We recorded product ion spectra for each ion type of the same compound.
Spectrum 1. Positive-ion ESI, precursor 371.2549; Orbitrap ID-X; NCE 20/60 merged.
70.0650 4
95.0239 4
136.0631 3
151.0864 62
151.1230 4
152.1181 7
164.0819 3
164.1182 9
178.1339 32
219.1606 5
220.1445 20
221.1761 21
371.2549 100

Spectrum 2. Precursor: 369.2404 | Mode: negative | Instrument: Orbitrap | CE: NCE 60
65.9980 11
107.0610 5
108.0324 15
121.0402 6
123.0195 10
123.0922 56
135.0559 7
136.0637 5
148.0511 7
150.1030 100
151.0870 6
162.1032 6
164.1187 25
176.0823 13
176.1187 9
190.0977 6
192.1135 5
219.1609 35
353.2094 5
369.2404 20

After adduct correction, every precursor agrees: 370.2476 from 371.2549 as [M+H]+; 370.2477 from 369.2404 as [M-H]-.
- Elemental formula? C20H30N6O
- Assign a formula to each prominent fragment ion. from the [M+H]+ precursor, 221.1761 C12H21N4+, 220.1445 C12H18N3O+, 178.1339 C10H16N3+, 164.1182 C9H14N3+, 151.0864 C8H11N2O+
- Best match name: 4-[4-(3-tert-butyl-1H-pyrazole-4-carbonyl)piperazin-1-yl]-6-methyl-2-(propan-2-yl)pyrimidine
- Proposed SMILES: C(C)(C)c1nc(C)cc(N2CCN(C(=O)c3cn[nH]c3C(C)(C)C)CC2)n1
